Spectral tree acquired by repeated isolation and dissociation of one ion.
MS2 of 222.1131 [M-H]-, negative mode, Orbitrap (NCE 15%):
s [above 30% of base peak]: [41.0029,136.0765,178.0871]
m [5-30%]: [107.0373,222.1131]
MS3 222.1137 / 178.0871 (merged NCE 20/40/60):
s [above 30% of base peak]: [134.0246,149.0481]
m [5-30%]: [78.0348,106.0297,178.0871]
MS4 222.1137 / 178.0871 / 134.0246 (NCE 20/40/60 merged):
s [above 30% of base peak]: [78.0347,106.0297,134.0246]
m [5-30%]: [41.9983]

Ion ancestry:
C12H16NO3-, minus C2H4O gives C10H12NO2-, minus C3H8 gives C7H4NO2-
Formula	C12H17NO3
Class	Benzenoids > Benzene and substituted derivatives > Anilides
Name	Bucetin
Smiles	CCOc1ccc(NC(=O)CC(C)O)cc1
